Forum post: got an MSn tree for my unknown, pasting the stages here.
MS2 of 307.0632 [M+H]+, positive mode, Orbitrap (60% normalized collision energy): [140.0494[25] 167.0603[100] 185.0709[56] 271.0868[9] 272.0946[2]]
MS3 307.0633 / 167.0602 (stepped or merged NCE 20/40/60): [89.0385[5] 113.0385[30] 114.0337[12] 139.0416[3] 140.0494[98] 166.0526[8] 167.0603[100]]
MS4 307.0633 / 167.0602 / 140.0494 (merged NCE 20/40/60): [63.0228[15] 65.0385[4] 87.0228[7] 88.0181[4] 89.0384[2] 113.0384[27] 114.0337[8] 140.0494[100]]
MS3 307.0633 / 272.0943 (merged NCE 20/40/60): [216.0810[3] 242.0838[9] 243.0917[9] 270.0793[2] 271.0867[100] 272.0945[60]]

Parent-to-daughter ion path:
C18H12ClN2O+, minus C7H5ClO gives C11H7N2+, minus CHN gives C10H6N+
C18H12ClN2O+, minus Cl gives C18H12N2O+
- Neutral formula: C18H11ClN2O
- Structure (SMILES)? c1cccc2c1[nH]c1c(C(=O)c3ccccc3Cl)nccc12
